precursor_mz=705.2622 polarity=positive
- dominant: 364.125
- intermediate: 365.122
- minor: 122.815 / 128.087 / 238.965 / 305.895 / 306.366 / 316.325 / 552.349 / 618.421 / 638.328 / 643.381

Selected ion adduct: [2M+Na]+. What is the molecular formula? C16H18F3N3O2. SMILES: Cc1cc(C(F)(F)F)ccc1CN1CCN2C(=O)C(=O)NCC2C1. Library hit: 8-{[2-methyl-4-(trifluoromethyl)phenyl]methyl}-octahydro-1H-[1,4]diazino[1,2-a]pyrazine-3,4-dione. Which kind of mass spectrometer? Bruker timsTOF Pro 2. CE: 40 eV. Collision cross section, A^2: 287.7.
